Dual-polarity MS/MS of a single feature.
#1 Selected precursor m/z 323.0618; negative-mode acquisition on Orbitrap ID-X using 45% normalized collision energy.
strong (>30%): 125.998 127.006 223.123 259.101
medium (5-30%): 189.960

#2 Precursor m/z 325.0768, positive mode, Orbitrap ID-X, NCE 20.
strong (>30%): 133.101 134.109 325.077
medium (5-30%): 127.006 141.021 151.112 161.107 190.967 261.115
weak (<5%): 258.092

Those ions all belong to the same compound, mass 324.0691 from 323.0618 as [M-H]-, 324.0695 from 325.0768 as [M+H]+.
Assigned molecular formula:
C15H17ClN2O2S
Major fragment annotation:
from the [M-H]- precursor, 189.960 C5H3ClN2O2S-, 127.006 C5H4ClN2-, 125.998 C5H3ClN2-
Deduced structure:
Cc1cc(C)c(C)c(S(=O)(=O)Nc2ccc(Cl)cn2)c1C
